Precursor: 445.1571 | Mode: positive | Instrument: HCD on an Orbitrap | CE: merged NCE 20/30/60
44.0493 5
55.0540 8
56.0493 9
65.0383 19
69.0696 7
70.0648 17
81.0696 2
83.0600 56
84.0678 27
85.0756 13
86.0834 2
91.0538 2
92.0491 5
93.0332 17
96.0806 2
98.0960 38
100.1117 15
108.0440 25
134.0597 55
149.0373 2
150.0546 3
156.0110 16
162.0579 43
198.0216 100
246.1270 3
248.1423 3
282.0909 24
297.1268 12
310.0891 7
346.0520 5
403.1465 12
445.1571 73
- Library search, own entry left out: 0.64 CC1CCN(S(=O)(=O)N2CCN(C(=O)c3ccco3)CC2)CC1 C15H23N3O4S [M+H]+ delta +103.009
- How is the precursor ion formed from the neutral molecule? [M+H]+
- Formula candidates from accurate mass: C16H30FN2O7PS (+0.6 ppm), C18H28N4O5S2 (-0.6 ppm), C19H27ClFN4O3P (+1.1 ppm), C10H28Cl2F2N10OS (-3.4 ppm); 127 CHNOPSFCl formulas within 5 ppm
- Assigned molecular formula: C18H28N4O5S2
- Loss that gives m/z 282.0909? C6H13NO2S
- Canonical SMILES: CC(=O)Nc1ccc(S(=O)(=O)N2CCN(S(=O)(=O)N3CCCCCC3)CC2)cc1
